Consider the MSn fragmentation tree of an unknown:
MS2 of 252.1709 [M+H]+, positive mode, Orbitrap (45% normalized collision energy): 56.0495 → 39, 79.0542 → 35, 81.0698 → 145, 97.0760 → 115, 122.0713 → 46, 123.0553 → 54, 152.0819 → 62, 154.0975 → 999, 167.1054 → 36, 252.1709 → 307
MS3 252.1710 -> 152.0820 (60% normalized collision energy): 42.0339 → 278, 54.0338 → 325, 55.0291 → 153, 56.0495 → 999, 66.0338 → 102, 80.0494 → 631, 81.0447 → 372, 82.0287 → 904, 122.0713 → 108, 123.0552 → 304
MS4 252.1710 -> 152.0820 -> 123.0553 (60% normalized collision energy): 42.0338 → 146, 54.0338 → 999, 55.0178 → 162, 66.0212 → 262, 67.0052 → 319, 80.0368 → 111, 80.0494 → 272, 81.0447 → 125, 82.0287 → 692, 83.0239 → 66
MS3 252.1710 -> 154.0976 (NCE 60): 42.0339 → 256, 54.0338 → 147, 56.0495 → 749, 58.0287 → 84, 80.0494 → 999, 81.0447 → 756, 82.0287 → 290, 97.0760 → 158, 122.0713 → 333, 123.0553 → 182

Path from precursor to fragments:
C13H22N3O2+ -(C6H12O)-> C7H10N3O+ -(CH3N)-> C6H7N2O+
C13H22N3O2+ -(C6H10O)-> C7H12N3O+
{"formula": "C13H21N3O2", "smiles": "COc1nc(C)cc(N(C)CC2(O)CCCC2)n1"}
